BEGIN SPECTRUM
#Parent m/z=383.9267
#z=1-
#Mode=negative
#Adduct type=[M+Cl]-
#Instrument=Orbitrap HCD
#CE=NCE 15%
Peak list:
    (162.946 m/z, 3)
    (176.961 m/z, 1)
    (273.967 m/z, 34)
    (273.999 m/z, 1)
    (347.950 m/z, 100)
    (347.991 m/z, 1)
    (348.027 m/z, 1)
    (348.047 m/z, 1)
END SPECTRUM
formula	C11H9ClFN3OS3
fragments	347.950 C11H8ClFN3OS3-
smiles	O=C(CSc1nc(SC)ns1)Nc1ccc(F)c(Cl)c1
